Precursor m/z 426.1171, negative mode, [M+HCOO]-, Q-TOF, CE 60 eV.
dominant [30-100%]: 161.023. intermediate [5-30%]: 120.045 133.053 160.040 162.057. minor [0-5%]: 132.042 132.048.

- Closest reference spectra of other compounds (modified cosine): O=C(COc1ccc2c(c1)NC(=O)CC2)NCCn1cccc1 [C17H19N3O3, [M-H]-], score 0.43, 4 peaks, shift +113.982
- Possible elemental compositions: C19H18F3NO4 (+0.3 ppm), C14H16FN7O5 (-2.1 ppm), C10H17F6N7S (+4.9 ppm); 123 CHNOPSFCl formulas within 10 ppm
- MolecularFormula: C19H18F3NO4
- Ion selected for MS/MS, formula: C20H19F3NO6-
- Total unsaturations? 10
- Canonical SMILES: O=C1CCc2ccc(OCC(O)COc3ccccc3C(F)(F)F)cc2N1
